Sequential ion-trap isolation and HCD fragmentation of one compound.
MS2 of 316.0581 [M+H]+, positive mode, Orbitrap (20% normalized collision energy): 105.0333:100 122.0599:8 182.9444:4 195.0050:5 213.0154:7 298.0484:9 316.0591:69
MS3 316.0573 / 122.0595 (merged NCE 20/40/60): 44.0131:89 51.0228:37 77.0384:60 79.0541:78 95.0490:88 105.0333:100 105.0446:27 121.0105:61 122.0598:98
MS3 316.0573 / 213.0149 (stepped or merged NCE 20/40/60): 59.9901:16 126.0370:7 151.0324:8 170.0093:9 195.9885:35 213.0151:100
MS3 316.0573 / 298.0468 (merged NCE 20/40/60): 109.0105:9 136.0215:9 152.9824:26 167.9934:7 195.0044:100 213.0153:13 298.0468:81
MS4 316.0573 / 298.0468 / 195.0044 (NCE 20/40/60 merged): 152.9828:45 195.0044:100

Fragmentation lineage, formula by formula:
C15H14N3OS2+, minus C8H6N2S2 gives C7H8NO+
C15H14N3OS2+, minus C7H5N gives C8H9N2OS2+
C15H14N3OS2+, minus H2O gives C15H12N3S2+, minus C7H5N gives C8H7N2S2+
Proposed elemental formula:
C15H13N3OS2
Give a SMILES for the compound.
c1cccc(C(=O)NC(=S)Nc2sc(C)c(C)c2C#N)c1
